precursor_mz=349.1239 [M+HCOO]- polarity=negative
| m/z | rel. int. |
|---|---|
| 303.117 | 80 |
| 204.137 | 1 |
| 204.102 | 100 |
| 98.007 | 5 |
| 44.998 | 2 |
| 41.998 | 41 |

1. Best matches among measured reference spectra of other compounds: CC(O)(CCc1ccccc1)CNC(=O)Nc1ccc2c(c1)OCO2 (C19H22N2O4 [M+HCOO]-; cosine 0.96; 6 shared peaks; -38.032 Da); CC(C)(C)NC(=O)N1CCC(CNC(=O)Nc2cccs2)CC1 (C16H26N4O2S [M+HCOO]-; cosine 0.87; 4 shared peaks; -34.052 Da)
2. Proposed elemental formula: C16H20N2O2S
3. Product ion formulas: 303.117 C16H19N2O2S-, 204.102 C12H14NO2-, 98.007 C4H4NS-, 41.998 CNO-
4. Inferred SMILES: C(Cc1ccccc1)C(C)(O)CNC(=O)Nc1cccs1
5. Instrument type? Orbitrap ID-X
6. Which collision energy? merged NCE 15/20/60
